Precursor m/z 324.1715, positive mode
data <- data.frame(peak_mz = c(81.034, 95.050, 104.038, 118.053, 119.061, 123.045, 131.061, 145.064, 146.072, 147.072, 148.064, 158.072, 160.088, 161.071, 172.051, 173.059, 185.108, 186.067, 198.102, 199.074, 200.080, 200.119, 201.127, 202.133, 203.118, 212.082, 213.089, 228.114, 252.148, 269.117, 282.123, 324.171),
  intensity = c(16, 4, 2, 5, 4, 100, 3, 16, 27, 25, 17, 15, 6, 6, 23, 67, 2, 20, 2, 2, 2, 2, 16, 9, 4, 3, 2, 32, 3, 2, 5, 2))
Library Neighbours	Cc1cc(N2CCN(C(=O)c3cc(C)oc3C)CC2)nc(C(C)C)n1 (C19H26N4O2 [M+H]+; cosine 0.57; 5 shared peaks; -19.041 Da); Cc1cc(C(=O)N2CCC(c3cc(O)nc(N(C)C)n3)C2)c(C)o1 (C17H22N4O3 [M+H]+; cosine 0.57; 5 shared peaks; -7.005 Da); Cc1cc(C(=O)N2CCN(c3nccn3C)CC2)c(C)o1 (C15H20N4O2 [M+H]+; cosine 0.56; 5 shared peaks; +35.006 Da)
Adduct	[M+H]+
Neutral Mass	323.1634
Formula	C19H21N3O2
Precursor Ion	C19H22N3O2+
Smiles	Cc1cc(C(=O)Nc2ccc3c(c2)nc2n3CCCCC2)c(C)o1
Name	N-{1,8-diazatricyclo[7.5.0.0,2,7]tetradeca-2,4,6,8-tetraen-5-yl}-2,5-dimethylfuran-3-carboxamide
Instrument	Bruker timsTOF Pro 2
Collision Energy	60 eV
Ccs	186.5
